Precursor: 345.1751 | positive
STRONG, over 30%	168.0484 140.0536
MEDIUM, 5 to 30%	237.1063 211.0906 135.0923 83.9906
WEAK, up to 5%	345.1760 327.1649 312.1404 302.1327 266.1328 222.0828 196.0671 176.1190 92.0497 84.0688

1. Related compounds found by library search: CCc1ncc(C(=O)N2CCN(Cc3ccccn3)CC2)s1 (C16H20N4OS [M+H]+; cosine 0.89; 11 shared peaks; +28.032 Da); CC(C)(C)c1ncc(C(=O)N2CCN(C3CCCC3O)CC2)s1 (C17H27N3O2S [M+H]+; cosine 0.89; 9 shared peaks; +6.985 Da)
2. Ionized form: [M+H]+
3. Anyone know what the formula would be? C18H24N4OS
4. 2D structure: CC(C)(C)c1ncc(C(=O)N2CCN(Cc3ccccn3)CC2)s1
5. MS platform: Bruker timsTOF Pro 2
6. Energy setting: 40 eV
7. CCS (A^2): 190.8
